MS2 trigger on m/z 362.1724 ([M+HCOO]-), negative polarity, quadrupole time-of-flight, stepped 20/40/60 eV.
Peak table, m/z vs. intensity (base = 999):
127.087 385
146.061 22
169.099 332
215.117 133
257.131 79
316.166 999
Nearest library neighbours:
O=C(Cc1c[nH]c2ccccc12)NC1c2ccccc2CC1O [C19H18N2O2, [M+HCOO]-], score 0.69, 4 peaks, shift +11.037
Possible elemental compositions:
C8H25FN7O3P (+0.5 ppm), C17H23N3O3 (+0.8 ppm), C14H24FN3O4 (-2.8 ppm), C13H19N9O (+9.3 ppm), C9H24FN5O6 (+9.9 ppm); 23 CHNOPSFCl formulas within 10 ppm
Give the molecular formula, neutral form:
C17H23N3O3
State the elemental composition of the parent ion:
C18H24N3O5-
Assigned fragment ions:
316.166 C17H22N3O3-, 169.099 C8H13N2O2-, 127.087 C6H11N2O-
What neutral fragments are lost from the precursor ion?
CH2O2 (formic acid from the adduct) to 316.166
Please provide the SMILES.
CC(=O)NC(CC(=O)N1CCN(C(C)=O)CC1)c1ccccc1
